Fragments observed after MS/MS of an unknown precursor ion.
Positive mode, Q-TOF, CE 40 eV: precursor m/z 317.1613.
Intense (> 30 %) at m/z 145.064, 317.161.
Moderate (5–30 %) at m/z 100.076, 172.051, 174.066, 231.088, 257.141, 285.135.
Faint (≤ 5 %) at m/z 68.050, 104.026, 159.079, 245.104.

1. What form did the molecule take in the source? [M+H]+
2. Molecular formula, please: C16H20N4O3
3. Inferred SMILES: COCC1CC(OC)CN1C(=O)c1ccc(-n2cnnc2)cc1
